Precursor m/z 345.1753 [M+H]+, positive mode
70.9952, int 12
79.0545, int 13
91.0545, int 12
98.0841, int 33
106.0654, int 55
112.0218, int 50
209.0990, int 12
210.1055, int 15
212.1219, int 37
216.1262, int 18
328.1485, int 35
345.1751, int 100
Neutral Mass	344.1671
Formula	C18H24N4OS
Fragments	328.1485 C18H22N3OS+; 216.1262 C13H16N2O+; 212.1219 C10H18N3S+; 210.1055 C10H16N3S+; 112.0218 C5H6NS+; 106.0654 C7H8N+; 98.0841 C5H10N2+; 79.0545 C6H7+
Diagnostic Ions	91.0545 = benzyl/tropylium
Rdbe	9
Groups	amide; primary amine; tertiary amine; benzene ring; thiazole
Smiles	c1cccc(C(N)C(=O)N2CCCN(Cc3csc(C)n3)CC2)c1
Name	2-amino-1-{4-[(2-methyl-1,3-thiazol-4-yl)methyl]-1,4-diazepan-1-yl}-2-phenylethan-1-one
Instrument	Bruker timsTOF Pro 2
Collision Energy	stepped 20/40/60 eV
Ccs	178.6
